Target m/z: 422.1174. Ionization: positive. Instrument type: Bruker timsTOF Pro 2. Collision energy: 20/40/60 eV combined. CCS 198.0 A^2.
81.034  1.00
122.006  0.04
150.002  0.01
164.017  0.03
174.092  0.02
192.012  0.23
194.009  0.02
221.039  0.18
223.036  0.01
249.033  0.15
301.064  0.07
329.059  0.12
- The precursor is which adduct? [M+H]+
- Formula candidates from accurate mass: C22H19N3O4S (+1.2 ppm), C25H18F3NS (-2.6 ppm), C14H24Cl2F3N5S (+4.7 ppm), C12H29ClN5O3PS2 (-8.7 ppm); 206 CHNOPSFCl formulas within 10 ppm
- Formula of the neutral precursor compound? C22H19N3O4S
- Which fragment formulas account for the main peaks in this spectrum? 329.059 C16H13N2O4S+, 301.064 C15H13N2O3S+, 192.012 C9H6NO2S+, 122.006 C6H4NS+, 81.034 C5H5O+
- SMILES: Cc1oc(-c2cccs2)nc1C(=O)N(CC(=O)Nc1ccccc1)Cc1ccco1
